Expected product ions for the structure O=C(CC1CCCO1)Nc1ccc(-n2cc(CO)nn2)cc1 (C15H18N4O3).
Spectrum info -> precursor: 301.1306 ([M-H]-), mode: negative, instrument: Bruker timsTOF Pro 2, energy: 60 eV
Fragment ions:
117.0453 100
157.0400 63
130.0531 49
133.0402 21
115.0290 13
160.0637 12
106.0534 11
92.0511 11
141.0453 9
159.0562 9
129.0455 8
105.0463 8
143.0624 7
90.0354 5
118.0299 5
169.0380 3
Collision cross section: 180.5
